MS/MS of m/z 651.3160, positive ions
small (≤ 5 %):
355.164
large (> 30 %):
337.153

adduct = [2M+Na]+
neutral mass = 314.1630
formula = C18H22N2O3
fragments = 337.153 C18H22N2NaO3+
instrument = Bruker timsTOF Pro 2
collision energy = stepped 20/40/60 eV
ccs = 263.1
